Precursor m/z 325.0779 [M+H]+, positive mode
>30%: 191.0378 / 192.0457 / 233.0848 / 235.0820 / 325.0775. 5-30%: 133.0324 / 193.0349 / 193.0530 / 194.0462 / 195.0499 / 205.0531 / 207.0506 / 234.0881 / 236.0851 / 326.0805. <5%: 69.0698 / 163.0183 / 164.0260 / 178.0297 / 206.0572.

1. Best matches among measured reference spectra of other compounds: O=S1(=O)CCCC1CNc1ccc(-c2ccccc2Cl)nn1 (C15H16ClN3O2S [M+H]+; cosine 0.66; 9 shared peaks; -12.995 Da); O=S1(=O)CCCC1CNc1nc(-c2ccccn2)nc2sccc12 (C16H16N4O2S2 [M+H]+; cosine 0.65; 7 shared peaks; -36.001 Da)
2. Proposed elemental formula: C15H17ClN2O2S
3. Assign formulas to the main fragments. 233.0848 C13H14ClN2+; 205.0531 C11H10ClN2+; 193.0530 C10H10ClN2+; 191.0378 C10H8ClN2+; 133.0324 C5H9O2S+; 69.0698 C5H9+
4. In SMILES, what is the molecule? CN(CC1CCS(=O)(=O)C1)c1ccnc2ccc(Cl)cc12
5. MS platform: Bruker timsTOF Pro 2
6. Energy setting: 40 eV
7. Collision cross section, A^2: 171.2
